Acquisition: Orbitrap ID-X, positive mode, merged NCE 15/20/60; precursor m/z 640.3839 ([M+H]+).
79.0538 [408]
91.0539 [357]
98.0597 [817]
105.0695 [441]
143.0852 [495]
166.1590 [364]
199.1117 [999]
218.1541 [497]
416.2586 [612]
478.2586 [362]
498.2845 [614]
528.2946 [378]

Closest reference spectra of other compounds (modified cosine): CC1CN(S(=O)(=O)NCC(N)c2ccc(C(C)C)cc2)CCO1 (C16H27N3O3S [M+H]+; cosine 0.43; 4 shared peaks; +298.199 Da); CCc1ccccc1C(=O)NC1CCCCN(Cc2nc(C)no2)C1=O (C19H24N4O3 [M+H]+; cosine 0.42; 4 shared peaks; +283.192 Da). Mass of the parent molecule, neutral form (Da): 639.3771. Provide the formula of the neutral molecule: C37H53NO8. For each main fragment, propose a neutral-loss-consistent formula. 498.2845 C29H40NO6+, 218.1541 C14H20NO+, 143.0852 C11H11+, 105.0695 C8H9+, 98.0597 C5H8NO+. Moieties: lactone; alcohol. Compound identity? Moxidectin. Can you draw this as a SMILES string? CON=C1CC2(CC3CC(CC=C(C)CC(C)C=CC=C4COC5C(O)C(C)=CC(C(=O)O3)C45O)O2)OC(C(C)=CC(C)C)C1C.
